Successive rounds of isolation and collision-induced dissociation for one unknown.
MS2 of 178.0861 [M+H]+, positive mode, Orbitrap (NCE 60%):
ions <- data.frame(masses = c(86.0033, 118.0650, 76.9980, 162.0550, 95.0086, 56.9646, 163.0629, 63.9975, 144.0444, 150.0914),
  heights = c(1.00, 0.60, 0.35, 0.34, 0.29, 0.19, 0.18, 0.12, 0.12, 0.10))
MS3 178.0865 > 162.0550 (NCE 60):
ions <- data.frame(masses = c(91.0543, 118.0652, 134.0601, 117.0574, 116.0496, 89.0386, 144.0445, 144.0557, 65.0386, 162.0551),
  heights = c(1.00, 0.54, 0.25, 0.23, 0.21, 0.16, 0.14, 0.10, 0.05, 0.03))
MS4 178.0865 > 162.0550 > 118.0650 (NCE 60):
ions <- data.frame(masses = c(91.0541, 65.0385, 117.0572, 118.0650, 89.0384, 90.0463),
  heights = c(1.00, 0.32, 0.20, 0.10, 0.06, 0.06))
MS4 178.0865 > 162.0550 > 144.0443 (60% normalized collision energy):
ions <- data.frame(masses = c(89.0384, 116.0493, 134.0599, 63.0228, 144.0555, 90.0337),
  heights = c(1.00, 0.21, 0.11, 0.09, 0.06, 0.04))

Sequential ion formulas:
C10H12NO2+ -(CH4)-> C9H8NO2+ -(CO2)-> C8H8N+
C10H12NO2+ -(CH4)-> C9H8NO2+ -(H2O)-> C9H6NO+
- Elemental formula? C10H11NO2
- Predicted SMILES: CN1CCc2ccc(C(=O)O)cc21
